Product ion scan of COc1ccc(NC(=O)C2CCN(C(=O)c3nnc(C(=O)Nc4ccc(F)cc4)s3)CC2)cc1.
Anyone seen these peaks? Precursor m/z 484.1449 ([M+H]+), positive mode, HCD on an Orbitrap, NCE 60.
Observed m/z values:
279.035   18, 268.019   20, 182.007   9, 142.007   23, 138.035   13, 124.075   28, 112.075   9, 110.060   100, 84.985   11, 82.065   30, 82.028   17, 67.054   58
